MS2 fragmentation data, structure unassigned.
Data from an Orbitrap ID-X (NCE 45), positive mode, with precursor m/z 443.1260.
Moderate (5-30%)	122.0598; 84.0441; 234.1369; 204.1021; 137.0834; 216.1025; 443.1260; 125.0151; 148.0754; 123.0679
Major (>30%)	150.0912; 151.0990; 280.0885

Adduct [M+H]+ -> M = 443.1260 - 1.0073 = 442.1187 Da
Formula: C20H21F3N2O4S, +3.0 ppm, RDBE 10 (one of 157 candidates at 5 ppm).
Assign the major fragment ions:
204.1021 C12H14NO2+, loss of C8H8F3NO2S
151.0990 C9H13NO+, loss of C11H9F3NO3S
150.0912 C9H12NO+, loss of C11H10F3NO3S
148.0754 C9H10NO+, loss of C11H12F3NO3S
137.0834 C8H11NO+, loss of C12H11F3NO3S
122.0598 C7H8NO+, loss of C13H14F3NO3S
84.0441 C4H6NO+, loss of C16H16F3NO3S
Candidate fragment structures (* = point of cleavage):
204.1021 *C1CC(=O)N(c2ccc(OCC)cc2)C1
151.0990 *CN(*)c1ccc(OCC)cc1
150.0912 *CN(*)c1ccc(OCC)cc1
148.0754 *CN(*)c1ccc(OCC)cc1
The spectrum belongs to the C20H21F3N2O4S compound CCOc1ccc(N2CC(CNS(=O)(=O)c3ccccc3C(F)(F)F)CC2=O)cc1.
